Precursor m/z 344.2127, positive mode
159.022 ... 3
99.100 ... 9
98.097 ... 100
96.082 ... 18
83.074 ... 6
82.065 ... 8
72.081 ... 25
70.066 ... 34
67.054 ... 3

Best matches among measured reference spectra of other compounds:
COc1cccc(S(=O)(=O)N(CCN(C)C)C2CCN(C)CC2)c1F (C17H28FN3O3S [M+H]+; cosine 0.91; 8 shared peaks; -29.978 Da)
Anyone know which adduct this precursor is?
[M+H]+
Provide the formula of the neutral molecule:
C15H29N5O2S
2D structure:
Cc1nc(S(=O)(=O)N(CCN(C)C)C2CCN(C)CC2)cn1C
Which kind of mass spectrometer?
Bruker timsTOF Pro 2
Energy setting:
60 eV
Collision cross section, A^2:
180.2
